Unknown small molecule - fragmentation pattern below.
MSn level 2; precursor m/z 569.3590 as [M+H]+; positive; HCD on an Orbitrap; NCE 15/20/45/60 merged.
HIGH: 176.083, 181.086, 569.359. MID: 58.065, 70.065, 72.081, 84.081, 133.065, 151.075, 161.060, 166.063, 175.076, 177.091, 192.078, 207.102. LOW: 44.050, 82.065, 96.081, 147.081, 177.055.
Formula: C33H48N2O6
Smiles: COc1cc(C=CCCCN2CCCN(CCCC=Cc3cc(OC)c(OC)c(OC)c3)CC2)cc(OC)c1OC
